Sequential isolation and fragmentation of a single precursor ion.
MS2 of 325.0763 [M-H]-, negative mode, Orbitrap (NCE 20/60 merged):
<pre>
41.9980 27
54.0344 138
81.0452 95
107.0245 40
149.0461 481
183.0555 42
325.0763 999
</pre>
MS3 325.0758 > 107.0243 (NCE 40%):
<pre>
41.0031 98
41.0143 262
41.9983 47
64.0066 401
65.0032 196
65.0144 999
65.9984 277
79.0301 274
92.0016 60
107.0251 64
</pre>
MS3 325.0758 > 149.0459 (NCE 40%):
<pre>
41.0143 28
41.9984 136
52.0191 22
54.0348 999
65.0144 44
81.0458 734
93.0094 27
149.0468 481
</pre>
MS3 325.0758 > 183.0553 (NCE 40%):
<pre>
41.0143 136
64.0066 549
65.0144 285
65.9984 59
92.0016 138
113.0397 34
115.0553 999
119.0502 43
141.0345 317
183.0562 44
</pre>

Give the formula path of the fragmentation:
C16H13N4O2S- -(C11H10N2OS)-> C5H3N2O-
Q: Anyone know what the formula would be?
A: C16H14N4O2S
Q: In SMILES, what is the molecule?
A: O=C(Nc1nc(-c2ccccc2)c(C(C)=O)s1)c1ccnn1C
